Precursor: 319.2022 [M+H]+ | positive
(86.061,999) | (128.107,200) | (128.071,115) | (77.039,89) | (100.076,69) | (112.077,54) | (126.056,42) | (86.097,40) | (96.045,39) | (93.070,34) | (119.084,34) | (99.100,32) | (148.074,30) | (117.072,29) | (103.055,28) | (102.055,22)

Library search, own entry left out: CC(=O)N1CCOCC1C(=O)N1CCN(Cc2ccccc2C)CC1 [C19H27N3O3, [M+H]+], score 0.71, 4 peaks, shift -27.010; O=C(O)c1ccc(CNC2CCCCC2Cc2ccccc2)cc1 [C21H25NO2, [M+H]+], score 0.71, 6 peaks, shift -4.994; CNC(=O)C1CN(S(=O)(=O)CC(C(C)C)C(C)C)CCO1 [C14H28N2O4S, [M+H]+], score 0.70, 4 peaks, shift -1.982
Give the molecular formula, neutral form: C18H26N2O3
Report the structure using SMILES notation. Cc1ccc2c(c1)CN(C(=O)C1CN(C(C)C)CCO1)CCO2
MS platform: Bruker timsTOF Pro 2
Collision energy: 60 eV
CCS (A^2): 179.4
